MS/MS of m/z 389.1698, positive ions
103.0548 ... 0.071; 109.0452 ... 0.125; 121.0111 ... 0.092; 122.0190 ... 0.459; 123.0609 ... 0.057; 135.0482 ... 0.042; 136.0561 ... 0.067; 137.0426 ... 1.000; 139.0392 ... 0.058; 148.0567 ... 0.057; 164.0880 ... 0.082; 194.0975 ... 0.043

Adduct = [M+H]+
Formula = C21H25FN2O2S
Precursor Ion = C21H26FN2O2S+
Fragments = 164.0880 C10H11FN+, 148.0567 C9H7FN+, 136.0561 C8H7FN+, 123.0609 C8H8F+, 122.0190 C7H6S+, 121.0111 C7H5S+, 109.0452 C7H6F+, 103.0548 C8H7+
Groups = amide; tertiary amine; thioether; benzene ring; morpholine; aryl fluoride
Smiles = CSc1ccc(CN(C)C(=O)CN2CCOC(c3ccc(F)cc3)C2)cc1
Instrument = Bruker timsTOF Pro 2
Collision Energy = 60 eV
Ccs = 196.7
